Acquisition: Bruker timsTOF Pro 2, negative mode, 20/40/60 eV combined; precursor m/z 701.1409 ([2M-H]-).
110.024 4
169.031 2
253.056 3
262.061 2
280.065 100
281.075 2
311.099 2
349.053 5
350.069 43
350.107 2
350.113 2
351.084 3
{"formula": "C14H16F3NO4S", "fragments": "110.024 C5H4NO2-", "smiles": "Cc1ccc(C(=O)N2CCC(O)(C(F)(F)F)C2)cc1S(C)(=O)=O"}
